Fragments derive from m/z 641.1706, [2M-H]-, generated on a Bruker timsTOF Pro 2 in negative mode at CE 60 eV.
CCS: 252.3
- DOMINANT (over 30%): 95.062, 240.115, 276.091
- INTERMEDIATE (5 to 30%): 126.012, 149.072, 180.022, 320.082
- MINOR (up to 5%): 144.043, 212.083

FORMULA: C15H16ClN3O3
NAME: 3-chloro-5-[3-(3,5-dimethyl-1H-pyrazol-1-yl)propanamido]benzoic acid
SMILES: Cc1cc(C)n(CCC(=O)Nc2cc(Cl)cc(C(=O)O)c2)n1
